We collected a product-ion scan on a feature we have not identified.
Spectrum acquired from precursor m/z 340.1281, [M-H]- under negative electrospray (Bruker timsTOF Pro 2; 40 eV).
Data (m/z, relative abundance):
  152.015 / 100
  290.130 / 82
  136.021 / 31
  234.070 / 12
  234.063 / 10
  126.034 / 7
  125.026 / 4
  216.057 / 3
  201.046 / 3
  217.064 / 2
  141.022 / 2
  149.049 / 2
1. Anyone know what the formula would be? C16H18F3N3O2
2. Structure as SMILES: CCC(C)n1nc(C(=O)Nc2ccc(F)cc2OC(F)F)cc1C
